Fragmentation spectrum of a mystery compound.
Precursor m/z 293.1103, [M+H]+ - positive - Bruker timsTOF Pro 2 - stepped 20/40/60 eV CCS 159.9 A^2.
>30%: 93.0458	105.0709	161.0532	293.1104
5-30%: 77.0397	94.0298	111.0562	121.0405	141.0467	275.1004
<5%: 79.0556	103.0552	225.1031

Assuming [M+H]+, subtracting the adduct gives 293.1103 - 1.0073 = 292.1030 Da for the neutral.
Mass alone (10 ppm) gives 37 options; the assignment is C15H14F2N2O2, error +2.4 ppm, RDBE 9.
Top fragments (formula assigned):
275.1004 C15H13F2N2O+, loss of water (H2O)
161.0532 C6H7F2N2O+, loss of C9H8O
Annotated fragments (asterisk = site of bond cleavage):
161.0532 *Nc1ncccc1OC(F)F
Answer: N-[3-(difluoromethoxy)pyridin-2-yl]-2-(4-methylphenyl)acetamide; C15H14F2N2O2; Cc1ccc(CC(=O)Nc2ncccc2OC(F)F)cc1
